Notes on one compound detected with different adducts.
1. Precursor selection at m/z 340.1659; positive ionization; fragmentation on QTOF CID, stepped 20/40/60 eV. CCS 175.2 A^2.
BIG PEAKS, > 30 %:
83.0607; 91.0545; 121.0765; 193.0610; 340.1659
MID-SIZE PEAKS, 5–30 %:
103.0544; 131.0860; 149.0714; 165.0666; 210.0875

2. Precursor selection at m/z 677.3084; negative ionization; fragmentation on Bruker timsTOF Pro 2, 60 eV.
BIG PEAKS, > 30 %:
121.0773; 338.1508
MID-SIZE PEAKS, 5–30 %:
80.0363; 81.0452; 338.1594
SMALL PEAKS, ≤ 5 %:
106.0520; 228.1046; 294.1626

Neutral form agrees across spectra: 339.1586 from 340.1659 as [M+H]+, 339.1578 from 677.3084 as [2M-H]-.
1. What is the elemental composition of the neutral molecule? C19H21N3O3
2. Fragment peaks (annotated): from the [2M-H]- precursor, 338.1508 C19H20N3O3-; 294.1626 C18H20N3O-; 121.0773 C7H9N2-; 81.0452 C4H5N2-
3. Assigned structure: Cn1ccnc1C1C(C(=O)O)CC(=O)N1CC1(c2ccccc2)CC1
